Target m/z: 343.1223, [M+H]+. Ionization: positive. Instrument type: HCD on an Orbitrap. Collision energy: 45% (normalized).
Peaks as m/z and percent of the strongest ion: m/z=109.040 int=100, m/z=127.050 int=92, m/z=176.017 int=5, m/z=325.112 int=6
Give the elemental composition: C17H18N4O2S
Label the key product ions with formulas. 325.112 C17H17N4OS+; 176.017 C9H6NOS+; 109.040 C5H5N2O+
Moieties: amide; benzene ring; pyrazole; thiazole
Proposed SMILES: CCCOc1ccc(-c2csc(NC(=O)c3ccn(C)n3)n2)cc1
